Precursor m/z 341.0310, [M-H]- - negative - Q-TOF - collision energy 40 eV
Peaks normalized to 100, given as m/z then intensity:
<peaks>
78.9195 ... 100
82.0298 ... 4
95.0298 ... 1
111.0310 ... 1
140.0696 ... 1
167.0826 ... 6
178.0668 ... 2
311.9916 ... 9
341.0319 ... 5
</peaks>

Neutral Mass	342.0379
Precursor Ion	C14H15BrFN2O2-
Fragments	311.9916 C12H10BrFN2O2-; 167.0826 C8H11N2O2-; 78.9195 Br-
Diagnostic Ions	78.9195 = bromide
Formula	C14H16BrFN2O2
Rdbe	7
Groups	amide, lactam, benzene ring, aryl fluoride, aryl bromide
Name	N-[1-(3-bromo-5-fluorophenyl)propyl]-5-oxopyrrolidine-2-carboxamide
Smiles	CCC(NC(=O)C1CCC(=O)N1)c1cc(F)cc(Br)c1
